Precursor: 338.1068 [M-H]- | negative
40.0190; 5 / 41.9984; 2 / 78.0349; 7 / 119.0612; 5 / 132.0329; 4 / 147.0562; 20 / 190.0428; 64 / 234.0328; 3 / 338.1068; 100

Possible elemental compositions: C12H17F4N5S (0.0 ppm), C19H18ClN3O (+0.7 ppm), C11H21F4NO4S (+3.9 ppm); 33 CHNOPSFCl formulas within 5 ppm
Formula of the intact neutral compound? C19H18ClN3O
Determine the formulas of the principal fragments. 190.0428 C11H9ClN-, 147.0562 C8H7N2O-, 119.0612 C7H7N2-, 78.0349 C5H4N-, 40.0190 C2H2N-
Give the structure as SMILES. CC(NC(=O)c1cc(-c2ccc(Cl)cc2)cn1C)c1cccnc1
Name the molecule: 4-(4-CHLOROPHENYL)-1-METHYL-N-[1-(PYRIDIN-3-YL)ETHYL]-1H-PYRROLE-2-CARBOXAMIDE
MS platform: Orbitrap ID-X, MSn scans merged into one pseudo-MS2
Collision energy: merged NCE 20/30/40/60
